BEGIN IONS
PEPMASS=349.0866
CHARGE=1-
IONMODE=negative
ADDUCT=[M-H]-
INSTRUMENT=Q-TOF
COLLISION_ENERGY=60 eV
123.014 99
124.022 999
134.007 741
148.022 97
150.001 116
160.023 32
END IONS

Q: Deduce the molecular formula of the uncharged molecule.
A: C16H18N2O5S
Q: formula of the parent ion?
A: C16H17N2O5S-
Q: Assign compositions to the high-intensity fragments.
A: 150.001 C7H4NOS-; 134.007 C7H4NS-; 124.022 C6H6NS-
Q: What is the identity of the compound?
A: 2-{4-[2-(3-oxo-3,4-dihydro-2H-1,4-benzothiazin-2-yl)acetyl]morpholin-2-yl}acetic acid
Q: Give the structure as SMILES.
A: O=C(O)CC1CN(C(=O)CC2Sc3ccccc3NC2=O)CCO1
